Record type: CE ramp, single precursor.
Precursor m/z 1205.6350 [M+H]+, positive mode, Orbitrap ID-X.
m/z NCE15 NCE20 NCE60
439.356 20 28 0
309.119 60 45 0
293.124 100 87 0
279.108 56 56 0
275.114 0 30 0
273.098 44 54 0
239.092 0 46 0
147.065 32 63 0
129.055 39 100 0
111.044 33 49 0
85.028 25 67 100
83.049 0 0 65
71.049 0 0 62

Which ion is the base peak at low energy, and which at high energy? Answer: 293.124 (C12H21O8+) and 85.028 (C4H5O2+), respectively.
{"formula": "C59H96O25", "np_class": "Terpenoids / Triterpenoids", "smiles": "C=C(C)C1CCC2(C(=O)OC3OC(COC4OC(CO)C(OC5OC(C)C(O)C(O)C5O)C(O)C4O)C(O)C(O)C3O)CCC3(C)C(CCC4C5(C)CCC(OC6OCC(O)C(O)C6OC6OC(C)C(O)C(O)C6O)C(C)(C)C5CCC43C)C12", "name": "Cussosaponin C", "reported_from": "Pulsatilla chinensis, Neocussonia longipedicellata, Pulsatilla cernua"}
